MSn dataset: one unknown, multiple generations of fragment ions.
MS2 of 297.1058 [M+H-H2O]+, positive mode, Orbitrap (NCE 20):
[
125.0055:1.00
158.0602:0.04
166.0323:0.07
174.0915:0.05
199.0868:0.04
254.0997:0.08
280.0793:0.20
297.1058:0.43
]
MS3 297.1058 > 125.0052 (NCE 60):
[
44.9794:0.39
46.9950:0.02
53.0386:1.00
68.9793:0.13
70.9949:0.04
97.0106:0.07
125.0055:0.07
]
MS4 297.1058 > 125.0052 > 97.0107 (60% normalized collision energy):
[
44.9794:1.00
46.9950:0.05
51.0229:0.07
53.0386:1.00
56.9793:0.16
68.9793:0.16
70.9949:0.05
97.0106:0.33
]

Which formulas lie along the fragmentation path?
C17H17N2OS+ -(C11H12N2)-> C6H5OS+ -(CO)-> C5H5S+
Question: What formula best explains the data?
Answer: C17H18N2O2S
Question: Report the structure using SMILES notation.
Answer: Cc1csc(C(=O)NCC(O)c2cn(C)c3ccccc23)c1
